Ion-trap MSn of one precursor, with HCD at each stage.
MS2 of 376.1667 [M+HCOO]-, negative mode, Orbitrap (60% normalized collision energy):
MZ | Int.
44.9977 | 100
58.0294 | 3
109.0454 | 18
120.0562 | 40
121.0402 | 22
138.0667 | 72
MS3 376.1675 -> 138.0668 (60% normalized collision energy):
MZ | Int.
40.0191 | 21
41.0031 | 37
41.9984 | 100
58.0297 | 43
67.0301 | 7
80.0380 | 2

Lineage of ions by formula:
C19H23FN3O4- -(C13H15FO3)-> C6H8N3O-
formula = C18H22FN3O2
smiles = O=C(CCc1cnc[nH]1)N1CCC(O)(Cc2ccccc2F)CC1
